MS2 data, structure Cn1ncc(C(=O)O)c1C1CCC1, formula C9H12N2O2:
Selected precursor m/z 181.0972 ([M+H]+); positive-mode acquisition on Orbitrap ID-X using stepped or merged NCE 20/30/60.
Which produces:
41.038   2 C3H5+, 42.034   11, 53.038   2 C4H5+, 55.054   4 C4H7+, 56.049   4, 67.041   7, 68.049   13, 80.049   4, 81.044   2 C4H5N2+, 82.065   6, 83.060   5 C4H7N2+, 109.076   22 C6H9N2+, 135.055   5 C7H7N2O+, 153.066   88 C7H9N2O2+, 181.097   100 C9H13N2O2+
